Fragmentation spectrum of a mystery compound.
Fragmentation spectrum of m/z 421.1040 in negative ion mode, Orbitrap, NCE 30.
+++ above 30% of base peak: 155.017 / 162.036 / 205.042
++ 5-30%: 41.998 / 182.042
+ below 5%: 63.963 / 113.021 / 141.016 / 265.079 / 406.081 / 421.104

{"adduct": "[M-H]-", "formula": "C20H20F2N2O4S", "smiles": "Cc1ccc(S(=O)(=O)CCCN2C(=O)NC(C)(c3ccc(F)cc3F)C2=O)cc1"}
